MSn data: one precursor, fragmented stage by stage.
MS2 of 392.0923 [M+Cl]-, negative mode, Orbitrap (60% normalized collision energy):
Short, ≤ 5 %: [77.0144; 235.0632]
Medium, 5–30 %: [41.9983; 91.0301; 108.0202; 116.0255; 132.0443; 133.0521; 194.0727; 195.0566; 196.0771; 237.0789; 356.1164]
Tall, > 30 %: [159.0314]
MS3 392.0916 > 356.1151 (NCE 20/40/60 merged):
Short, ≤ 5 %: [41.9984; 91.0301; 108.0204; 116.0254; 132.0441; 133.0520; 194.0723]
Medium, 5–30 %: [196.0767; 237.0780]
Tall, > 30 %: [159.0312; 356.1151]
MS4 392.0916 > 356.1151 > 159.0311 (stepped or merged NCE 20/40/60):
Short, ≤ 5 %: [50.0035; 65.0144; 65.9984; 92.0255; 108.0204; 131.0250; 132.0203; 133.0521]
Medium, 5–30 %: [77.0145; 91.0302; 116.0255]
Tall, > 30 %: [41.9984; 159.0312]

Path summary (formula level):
C20H15ClN5O2- -(ClH)-> C20H14N5O2- -(C13H11NO)-> C7H3N4O-
Q: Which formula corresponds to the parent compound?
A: C20H15N5O2
Q: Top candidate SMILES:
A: O=C(Nc1ccccc1)c1cccc(C(=O)Nc2ccc3nncn3c2)c1
